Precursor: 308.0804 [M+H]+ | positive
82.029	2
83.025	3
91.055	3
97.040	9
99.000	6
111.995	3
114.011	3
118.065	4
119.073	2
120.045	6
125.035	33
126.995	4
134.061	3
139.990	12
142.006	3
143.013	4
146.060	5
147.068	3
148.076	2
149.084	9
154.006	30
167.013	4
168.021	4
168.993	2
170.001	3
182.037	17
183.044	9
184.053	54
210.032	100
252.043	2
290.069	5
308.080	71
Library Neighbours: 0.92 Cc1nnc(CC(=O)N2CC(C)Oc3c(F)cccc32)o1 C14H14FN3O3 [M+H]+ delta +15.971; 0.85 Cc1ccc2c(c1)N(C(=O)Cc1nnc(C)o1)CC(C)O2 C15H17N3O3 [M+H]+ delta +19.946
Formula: C14H14ClN3O3
Precursor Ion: C14H15ClN3O3+
Fragments: 210.032 C10H9ClNO2+, 184.053 C9H11ClNO+, 125.035 C5H5N2O2+
Name: 1-(8-chloro-2-methyl-3,4-dihydro-2H-1,4-benzoxazin-4-yl)-2-(5-methyl-1,3,4-oxadiazol-2-yl)ethan-1-one
Smiles: Cc1nnc(CC(=O)N2CC(C)Oc3c(Cl)cccc32)o1
Instrument: Bruker timsTOF Pro 2
Collision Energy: 20/40/60 eV combined
Ccs: 171.2
